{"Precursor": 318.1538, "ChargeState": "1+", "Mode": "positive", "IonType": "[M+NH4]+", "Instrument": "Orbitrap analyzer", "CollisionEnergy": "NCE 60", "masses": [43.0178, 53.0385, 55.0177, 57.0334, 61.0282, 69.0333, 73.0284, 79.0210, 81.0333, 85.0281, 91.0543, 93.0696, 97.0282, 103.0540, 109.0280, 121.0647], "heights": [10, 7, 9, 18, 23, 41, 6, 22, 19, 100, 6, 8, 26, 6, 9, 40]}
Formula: C14H20O7
Smiles: OCCc1ccc(OC2OC(CO)C(O)C(O)C2O)cc1
Name: Icariside D2
